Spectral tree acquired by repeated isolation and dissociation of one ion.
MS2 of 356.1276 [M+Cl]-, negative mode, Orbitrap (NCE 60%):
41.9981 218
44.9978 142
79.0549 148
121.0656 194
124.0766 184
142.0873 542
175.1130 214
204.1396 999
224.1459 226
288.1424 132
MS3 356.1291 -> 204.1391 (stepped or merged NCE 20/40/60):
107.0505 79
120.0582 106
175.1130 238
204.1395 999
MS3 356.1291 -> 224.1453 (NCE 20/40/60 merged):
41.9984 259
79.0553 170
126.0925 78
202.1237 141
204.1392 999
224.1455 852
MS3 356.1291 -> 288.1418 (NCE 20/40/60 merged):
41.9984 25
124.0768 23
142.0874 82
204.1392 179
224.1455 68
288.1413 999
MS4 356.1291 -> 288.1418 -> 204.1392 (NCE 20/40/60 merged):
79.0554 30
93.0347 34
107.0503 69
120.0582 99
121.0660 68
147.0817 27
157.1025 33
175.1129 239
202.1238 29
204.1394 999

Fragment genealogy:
C17H23ClNO5- -(C4H5ClO4)-> C13H18NO-
Anyone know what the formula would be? C17H23NO5. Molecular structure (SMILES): COc1cc(C(=O)NC2CCOC(C)(C)C2)cc2c1OCCO2.
